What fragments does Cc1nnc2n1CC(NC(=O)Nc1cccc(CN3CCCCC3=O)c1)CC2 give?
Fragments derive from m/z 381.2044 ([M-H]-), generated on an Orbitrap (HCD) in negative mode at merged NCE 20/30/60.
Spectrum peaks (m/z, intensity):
203.119 999 C12H15N2O-
98.061 209 C5H8NO-
381.206 67 C20H25N6O2-
41.998 56 CNO-
151.099 41 C7H11N4-
185.109 33 C12H13N2-
